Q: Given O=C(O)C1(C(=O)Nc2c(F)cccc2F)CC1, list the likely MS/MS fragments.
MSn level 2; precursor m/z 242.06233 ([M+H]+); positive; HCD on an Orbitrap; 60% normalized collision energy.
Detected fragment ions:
41.03841 : 0.314 | 43.01765 : 0.525 | 45.03327 : 0.257 | 53.00190 : 0.865 | 95.01234 : 1.000 | 110.03962 : 0.466 | 128.03021 : 0.381 | 130.04587 : 0.588
